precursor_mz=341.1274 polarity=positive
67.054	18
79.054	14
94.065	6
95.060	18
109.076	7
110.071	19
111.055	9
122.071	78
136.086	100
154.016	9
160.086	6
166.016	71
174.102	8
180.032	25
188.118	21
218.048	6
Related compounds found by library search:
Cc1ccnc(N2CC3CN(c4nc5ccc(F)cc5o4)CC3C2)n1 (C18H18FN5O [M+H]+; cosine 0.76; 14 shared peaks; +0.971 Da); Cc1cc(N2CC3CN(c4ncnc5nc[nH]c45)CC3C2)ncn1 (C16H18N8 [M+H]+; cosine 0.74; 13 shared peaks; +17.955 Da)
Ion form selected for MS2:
[M+H]+
Composition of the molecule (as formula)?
C17H17ClN6
What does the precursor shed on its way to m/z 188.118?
C6H4ClN3
Resolved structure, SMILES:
Cc1ccnc(N2CC3CN(c4ncc(C#N)cc4Cl)CC3C2)n1
Which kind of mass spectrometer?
Orbitrap ID-X
CE:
NCE 60%
